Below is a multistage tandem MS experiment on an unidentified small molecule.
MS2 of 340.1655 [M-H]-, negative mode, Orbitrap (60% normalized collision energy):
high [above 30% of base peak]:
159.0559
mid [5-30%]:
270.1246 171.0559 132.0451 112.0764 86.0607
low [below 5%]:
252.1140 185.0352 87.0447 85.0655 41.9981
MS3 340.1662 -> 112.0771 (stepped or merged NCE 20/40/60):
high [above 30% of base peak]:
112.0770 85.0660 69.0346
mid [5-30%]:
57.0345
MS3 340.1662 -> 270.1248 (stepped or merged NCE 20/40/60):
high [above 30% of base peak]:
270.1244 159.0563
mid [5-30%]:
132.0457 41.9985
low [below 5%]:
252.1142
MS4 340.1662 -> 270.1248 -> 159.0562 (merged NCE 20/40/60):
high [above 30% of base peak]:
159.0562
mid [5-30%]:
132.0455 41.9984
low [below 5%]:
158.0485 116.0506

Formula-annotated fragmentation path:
C19H22N3O3- -(C13H12N2O2)-> C6H10NO-
C19H22N3O3- -(C4H6O)-> C15H16N3O2- -(C6H9NO)-> C9H7N2O-
{"formula": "C19H23N3O3", "smiles": "CCCC(=O)N1CCCC(C(=O)Nc2cccc3c(=O)[nH]ccc23)C1"}
